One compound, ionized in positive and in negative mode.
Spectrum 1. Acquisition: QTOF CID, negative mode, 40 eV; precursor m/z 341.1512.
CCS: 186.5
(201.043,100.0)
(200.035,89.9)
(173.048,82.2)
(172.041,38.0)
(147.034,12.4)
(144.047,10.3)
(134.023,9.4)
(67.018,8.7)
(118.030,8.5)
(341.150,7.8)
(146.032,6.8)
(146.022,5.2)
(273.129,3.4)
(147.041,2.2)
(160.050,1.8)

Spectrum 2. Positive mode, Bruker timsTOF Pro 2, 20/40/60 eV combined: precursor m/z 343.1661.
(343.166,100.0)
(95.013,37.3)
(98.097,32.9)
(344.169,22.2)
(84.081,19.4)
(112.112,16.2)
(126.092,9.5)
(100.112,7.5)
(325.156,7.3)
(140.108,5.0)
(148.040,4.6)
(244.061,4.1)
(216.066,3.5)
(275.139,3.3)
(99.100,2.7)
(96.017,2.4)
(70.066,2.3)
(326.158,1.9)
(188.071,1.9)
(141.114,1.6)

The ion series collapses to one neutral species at 342.1585 from 341.1512 as [M-H]-, 342.1588 from 343.1661 as [M+H]+.
Q: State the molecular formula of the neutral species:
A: C19H22N2O4
Q: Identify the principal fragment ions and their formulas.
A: from the [M-H]- precursor, 201.043 C11H7NO3-, 200.035 C11H6NO3-, 173.048 C10H7NO2-, 172.041 C10H6NO2-, 147.034 C8H5NO2-
Q: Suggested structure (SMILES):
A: O=C(Nc1cccc(OCC(=O)N2CCCCCC2)c1)c1ccco1
Q: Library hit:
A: N-{3-[2-(azepan-1-yl)-2-oxoethoxy]phenyl}furan-2-carboxamide
